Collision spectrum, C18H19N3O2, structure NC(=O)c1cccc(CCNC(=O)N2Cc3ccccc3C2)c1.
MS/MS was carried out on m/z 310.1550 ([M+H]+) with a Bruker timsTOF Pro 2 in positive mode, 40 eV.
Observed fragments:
High [30-100%]: 118.0655
Mid [5-30%]: 91.0546; 93.0700; 120.0811; 146.0602
Low [0-5%]: 103.0545; 117.0577; 131.0497; 174.0556
Collision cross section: 167.2
